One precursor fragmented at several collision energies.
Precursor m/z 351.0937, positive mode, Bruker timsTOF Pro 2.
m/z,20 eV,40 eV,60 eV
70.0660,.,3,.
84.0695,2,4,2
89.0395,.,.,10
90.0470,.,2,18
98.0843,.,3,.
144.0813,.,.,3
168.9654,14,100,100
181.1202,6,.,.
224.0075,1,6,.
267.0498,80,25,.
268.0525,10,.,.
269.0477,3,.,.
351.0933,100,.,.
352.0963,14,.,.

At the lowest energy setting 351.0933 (C14H20BrN6+) is the base peak; at the highest, 168.9654 (C7H6Br+) is.
Adduct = [M+H]+
Fragments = 267.0498 C12H16BrN2+; 168.9654 C7H6Br+; 90.0470 C7H6+; 89.0395 C7H5+
Formula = C14H19BrN6
Smiles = Cn1nnc(CN2CCN(Cc3ccc(Br)cc3)CC2)n1
